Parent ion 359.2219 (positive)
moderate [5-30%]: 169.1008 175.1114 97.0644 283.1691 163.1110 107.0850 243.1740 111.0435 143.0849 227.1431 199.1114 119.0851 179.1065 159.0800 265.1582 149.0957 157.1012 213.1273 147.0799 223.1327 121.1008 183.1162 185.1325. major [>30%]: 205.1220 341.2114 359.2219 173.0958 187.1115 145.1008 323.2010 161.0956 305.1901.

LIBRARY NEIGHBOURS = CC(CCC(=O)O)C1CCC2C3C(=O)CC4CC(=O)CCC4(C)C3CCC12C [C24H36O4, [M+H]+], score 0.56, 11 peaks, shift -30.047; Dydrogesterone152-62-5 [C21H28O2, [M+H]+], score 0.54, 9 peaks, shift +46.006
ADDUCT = [M+H]+
NEUTRAL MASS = 358.2144
CANDIDATE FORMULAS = C22H30O4 (+0.6 ppm), C10H31ClN10S (+1.1 ppm), C17H33F3O2S (-2.0 ppm); 18 CHNOPSFCl formulas within 5 ppm
FORMULA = C22H30O4
FRAGMENTS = 341.2114 C22H29O3+; 323.2010 C22H27O2+; 305.1901 C22H25O+; 205.1220 C13H17O2+; 187.1115 C13H15O+; 173.0958 C12H13O+; 161.0956 C11H13O+; 145.1008 C11H13+
CLASS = Steroids and steroid derivatives / Androstane steroids
NAME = Canrenoic acid
SMILES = CC12CCC(=O)C=C1C=CC1C2CCC2(C)C1CCC2(O)CCC(=O)O
INSTRUMENT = Orbitrap ID-X
COLLISION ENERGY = 30% (normalized)
